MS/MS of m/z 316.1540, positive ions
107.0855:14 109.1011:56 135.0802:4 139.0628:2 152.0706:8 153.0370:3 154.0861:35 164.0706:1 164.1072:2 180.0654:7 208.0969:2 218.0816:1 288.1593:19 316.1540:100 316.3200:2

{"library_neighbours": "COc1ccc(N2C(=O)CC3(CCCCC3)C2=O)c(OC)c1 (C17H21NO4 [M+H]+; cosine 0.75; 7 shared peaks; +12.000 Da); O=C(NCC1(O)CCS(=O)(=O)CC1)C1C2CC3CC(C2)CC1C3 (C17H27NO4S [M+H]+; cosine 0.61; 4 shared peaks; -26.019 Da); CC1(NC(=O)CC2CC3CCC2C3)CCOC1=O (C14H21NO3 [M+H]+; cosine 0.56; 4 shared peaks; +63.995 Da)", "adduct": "[M+H]+", "formula": "C18H21NO4", "smiles": "COc1ccc(N2C(=O)C3CC(C)=C(C)CC3C2=O)c(OC)c1", "instrument": "Orbitrap ID-X", "collision_energy": "NCE 20"}
